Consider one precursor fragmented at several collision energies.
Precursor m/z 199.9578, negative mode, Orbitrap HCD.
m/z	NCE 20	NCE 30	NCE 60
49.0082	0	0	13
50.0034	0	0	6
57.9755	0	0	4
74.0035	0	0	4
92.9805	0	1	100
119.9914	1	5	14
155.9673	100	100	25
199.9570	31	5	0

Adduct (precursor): [M-H]-
Top-ranked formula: C7H4ClNO2S
Best-matching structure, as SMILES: O=C(O)c1cc2cc(Cl)sc2[nH]1
